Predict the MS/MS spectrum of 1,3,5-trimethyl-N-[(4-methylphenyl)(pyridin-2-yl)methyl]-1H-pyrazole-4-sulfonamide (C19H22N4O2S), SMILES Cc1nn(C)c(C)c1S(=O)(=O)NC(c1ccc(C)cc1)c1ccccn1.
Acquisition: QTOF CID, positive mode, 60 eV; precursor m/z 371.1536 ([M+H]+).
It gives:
| m/z | rel. int. | ion |
|---|---|---|
| 166.0655 | 2 | C12H8N+ |
| 167.0737 | 100 | C12H9N+ |
| 180.0814 | 3 | C13H10N+ |
| 181.0890 | 6 | C13H11N+ |
| 182.0966 | 11 | C13H12N+ |
